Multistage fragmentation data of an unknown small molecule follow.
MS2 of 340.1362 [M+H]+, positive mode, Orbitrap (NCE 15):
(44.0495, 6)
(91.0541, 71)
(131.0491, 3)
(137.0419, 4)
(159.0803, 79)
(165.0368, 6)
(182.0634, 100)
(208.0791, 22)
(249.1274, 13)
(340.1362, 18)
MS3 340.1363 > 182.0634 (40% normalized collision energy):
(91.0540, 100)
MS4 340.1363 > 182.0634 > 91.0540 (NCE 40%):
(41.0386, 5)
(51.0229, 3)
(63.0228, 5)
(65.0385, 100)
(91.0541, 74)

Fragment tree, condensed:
C20H22NO2S+ -(C11H10O)-> C9H12NOS+ -(C2H5NOS)-> C7H7+
- Chemical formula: C20H21NO2S
- Proposed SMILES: CC(Cc1cc2ccccc2o1)NC(=O)CSCc1ccccc1
